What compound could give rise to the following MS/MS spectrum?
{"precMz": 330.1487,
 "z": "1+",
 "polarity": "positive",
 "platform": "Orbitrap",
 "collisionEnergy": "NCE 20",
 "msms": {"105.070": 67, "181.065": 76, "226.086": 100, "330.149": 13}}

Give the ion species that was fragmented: [M+H]+. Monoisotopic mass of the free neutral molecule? 329.1416. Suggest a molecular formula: C22H19NO2. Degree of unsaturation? 14. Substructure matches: amide, benzene ring. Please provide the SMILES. c1ccc2c(c1)Oc1ccccc1C2C(=O)NC(C)c1ccccc1.
